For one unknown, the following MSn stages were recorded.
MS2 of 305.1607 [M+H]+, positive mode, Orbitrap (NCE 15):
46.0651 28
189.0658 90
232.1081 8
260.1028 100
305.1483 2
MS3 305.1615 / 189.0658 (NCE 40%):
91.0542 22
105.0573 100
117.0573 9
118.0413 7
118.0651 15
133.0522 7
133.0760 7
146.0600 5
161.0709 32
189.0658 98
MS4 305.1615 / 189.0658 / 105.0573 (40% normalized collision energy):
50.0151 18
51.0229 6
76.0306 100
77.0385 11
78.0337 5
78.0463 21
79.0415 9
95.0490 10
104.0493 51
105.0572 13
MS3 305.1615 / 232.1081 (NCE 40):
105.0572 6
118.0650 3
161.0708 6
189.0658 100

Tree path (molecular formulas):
C15H21N4O3+, minus C5H12N2O gives C10H9N2O2+, minus C3H2NO2 gives C7H7N+
C15H21N4O3+, minus C3H7NO gives C12H14N3O2+
{"formula": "C15H20N4O3", "smiles": "CC(NC(=O)c1ccc(N2CCNC2=O)cc1)C(=O)N(C)C"}
